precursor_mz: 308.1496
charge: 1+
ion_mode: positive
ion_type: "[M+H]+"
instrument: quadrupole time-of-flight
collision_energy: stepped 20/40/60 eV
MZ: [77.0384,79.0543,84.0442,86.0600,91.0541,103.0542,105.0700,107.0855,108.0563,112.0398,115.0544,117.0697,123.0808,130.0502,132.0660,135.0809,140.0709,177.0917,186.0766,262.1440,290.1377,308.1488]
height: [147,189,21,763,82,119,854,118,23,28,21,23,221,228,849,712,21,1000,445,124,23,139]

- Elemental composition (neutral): C16H21NO5
- Structural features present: carboxylic acid; amide; benzene ring; morpholine
- Write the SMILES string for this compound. Cc1cc(C)cc(OCCC(=O)N2CCOCC2C(=O)O)c1
